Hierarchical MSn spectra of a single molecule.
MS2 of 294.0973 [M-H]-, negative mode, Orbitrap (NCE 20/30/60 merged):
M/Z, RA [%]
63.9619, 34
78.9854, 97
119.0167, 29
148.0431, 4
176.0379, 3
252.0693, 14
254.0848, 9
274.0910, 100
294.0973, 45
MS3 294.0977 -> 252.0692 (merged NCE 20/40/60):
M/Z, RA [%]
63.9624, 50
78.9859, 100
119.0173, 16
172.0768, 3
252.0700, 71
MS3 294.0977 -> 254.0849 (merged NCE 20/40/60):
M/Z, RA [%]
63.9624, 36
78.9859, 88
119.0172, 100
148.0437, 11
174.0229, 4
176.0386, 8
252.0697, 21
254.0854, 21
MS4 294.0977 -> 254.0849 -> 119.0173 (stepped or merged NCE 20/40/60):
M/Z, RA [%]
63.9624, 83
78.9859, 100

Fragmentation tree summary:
C12H18F2NO3S- -(F2H4)-> C12H14NO3S-
C12H18F2NO3S- -(F2H2)-> C12H16NO3S- -(C8H9NO)-> C4H7O2S-
1. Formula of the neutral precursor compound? C12H19F2NO3S
2. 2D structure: CS(=O)(=O)C1(CNC(=O)C2CCCC(F)(F)C2)CC1
